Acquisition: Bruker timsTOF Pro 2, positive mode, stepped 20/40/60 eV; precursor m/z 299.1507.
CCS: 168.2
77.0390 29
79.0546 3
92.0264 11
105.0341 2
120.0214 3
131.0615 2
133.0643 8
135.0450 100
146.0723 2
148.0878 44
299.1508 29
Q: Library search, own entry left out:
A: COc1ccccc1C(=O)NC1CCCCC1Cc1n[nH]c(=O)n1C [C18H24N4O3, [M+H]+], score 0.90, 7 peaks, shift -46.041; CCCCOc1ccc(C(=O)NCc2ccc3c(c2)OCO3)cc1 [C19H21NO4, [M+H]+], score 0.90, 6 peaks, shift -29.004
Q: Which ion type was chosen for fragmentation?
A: [M+H]+
Q: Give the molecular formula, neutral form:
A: C16H18N4O2
Q: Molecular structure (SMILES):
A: COc1ccccc1C(=O)N1CCCC1c1ccc(N)nn1
